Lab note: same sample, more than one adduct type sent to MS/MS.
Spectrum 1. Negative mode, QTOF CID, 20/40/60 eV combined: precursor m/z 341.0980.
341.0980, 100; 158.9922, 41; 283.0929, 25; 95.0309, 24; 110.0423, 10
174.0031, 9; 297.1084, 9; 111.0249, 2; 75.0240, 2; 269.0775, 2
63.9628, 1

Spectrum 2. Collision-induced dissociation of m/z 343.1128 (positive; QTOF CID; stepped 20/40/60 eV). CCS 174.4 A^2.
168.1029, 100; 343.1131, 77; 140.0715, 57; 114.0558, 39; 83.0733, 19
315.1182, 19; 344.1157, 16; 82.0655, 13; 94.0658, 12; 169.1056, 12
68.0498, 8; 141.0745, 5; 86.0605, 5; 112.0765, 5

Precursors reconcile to 342.1053 from 341.0980 as [M-H]-; 342.1055 from 343.1128 as [M+H]+.
What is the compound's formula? C15H19FN2O4S. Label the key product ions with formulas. from the [M-H]- precursor, 297.1084 C14H18FN2O2S-, 283.0929 C13H16FN2O2S-, 174.0031 C6H5FNO2S-, 158.9922 C6H4FO2S-, 95.0309 C6H4F-. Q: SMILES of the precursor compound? O=C1OCCC1N1CCCC(NS(=O)(=O)c2cccc(F)c2)C1.
